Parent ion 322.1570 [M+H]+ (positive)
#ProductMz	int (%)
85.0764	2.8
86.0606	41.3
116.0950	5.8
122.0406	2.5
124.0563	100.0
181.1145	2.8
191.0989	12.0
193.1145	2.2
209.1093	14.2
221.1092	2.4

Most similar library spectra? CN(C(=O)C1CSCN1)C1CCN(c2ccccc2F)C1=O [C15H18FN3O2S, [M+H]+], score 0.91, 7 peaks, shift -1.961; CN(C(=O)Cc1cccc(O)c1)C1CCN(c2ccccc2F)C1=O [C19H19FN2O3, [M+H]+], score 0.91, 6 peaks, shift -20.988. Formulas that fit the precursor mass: C8H22ClF2N7O2 (+1.8 ppm), C16H20FN3O3 (+2.7 ppm), C12H19N9S (+4.1 ppm); 35 CHNOPSFCl formulas within 10 ppm. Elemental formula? C16H20FN3O3. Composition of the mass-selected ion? C16H21FN3O3+. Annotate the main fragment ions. 209.1093 C11H14FN2O+, 191.0989 C11H12FN2+, 124.0563 C7H7FN+, 116.0950 C5H12N2O+, 86.0606 C4H8NO+. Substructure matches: amide; lactam; secondary amine; benzene ring; morpholine; aryl fluoride. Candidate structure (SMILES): CN(C(=O)C1CNCCO1)C1CCN(c2ccccc2F)C1=O. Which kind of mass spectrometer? Bruker timsTOF Pro 2. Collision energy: 40 eV. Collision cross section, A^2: 173.1.
